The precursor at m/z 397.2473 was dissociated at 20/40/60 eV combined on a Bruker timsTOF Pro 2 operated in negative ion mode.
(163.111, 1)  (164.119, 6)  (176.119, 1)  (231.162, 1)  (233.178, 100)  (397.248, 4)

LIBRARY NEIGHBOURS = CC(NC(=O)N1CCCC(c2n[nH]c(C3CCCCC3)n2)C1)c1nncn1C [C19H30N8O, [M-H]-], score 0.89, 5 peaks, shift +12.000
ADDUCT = [M-H]-
NEUTRAL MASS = 398.2543
FORMULA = C20H30N8O
FRAGMENTS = 233.178 C13H21N4-, 164.119 C9H14N3-
GROUPS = urea; piperidine
SMILES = C1(c2n[nH]c(C3CCCCC3)n2)CCCN(C(=O)NCc2nnc3n2CCC3)C1
